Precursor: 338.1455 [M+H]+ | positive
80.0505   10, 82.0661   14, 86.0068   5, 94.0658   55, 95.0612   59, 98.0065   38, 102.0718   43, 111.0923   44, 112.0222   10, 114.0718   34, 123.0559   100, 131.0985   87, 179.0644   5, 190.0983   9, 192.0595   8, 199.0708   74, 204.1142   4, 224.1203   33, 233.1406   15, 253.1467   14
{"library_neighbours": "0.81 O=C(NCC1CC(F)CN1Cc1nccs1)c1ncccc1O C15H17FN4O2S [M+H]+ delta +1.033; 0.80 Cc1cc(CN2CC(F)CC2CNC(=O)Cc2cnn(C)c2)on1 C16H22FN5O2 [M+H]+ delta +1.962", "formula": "C15H20FN5OS", "fragments": "199.0708 C9H12FN2S+; 131.0985 C6H12FN2+; 123.0559 C6H7N2O+; 111.0923 C6H11N2+; 102.0718 C5H9FN+", "name": "N-{[(2S,4S)-4-fluoro-1-[(1,3-thiazol-2-yl)methyl]pyrrolidin-2-yl]methyl}-2-(5-methyl-1H-pyrazol-3-yl)acetamide", "smiles": "C1(CNC(=O)Cc2cc(C)[nH]n2)CC(F)CN1Cc1nccs1", "instrument": "Bruker timsTOF Pro 2", "collision_energy": "40 eV", "ccs": "177.0"}
